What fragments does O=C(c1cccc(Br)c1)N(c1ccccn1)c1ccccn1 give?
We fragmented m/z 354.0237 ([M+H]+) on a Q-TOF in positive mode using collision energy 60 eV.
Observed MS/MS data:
| m/z | rel. int. | ion |
|---|---|---|
| 75.023 | 91 | C6H3+ |
| 76.031 | 108 | C6H4+ |
| 78.034 | 110 | C5H4N+ |
| 154.949 | 999 | C6H4Br+ |
| 170.072 | 23 | C10H8N3+ |
| 182.945 | 182 | C7H4BrO+ |
| 182.957 | 25 |  |
Collision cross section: 168.9
